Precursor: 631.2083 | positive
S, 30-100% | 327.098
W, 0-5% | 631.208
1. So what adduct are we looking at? [2M+Na]+
2. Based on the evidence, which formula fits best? C12H20N2O5S
3. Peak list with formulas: 327.098 C12H20N2NaO5S+
4. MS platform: Bruker timsTOF Pro 2
5. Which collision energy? 20 eV
6. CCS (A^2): 226.9
